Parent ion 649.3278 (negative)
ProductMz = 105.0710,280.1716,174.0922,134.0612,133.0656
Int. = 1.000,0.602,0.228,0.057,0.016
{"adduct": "[2M-H]-", "formula": "C20H23NO3", "precursor_ion": "C40H45N2O6-", "fragments": "280.1716 C19H22NO-; 174.0922 C11H12NO-; 105.0710 C8H9-", "groups": "carboxylic acid, amide, benzene ring", "smiles": "Cc1ccccc1CC(C)(C)NC(=O)c1cccc(CC(=O)O)c1", "instrument": "Bruker timsTOF Pro 2", "collision_energy": "60 eV", "ccs": "252.8"}
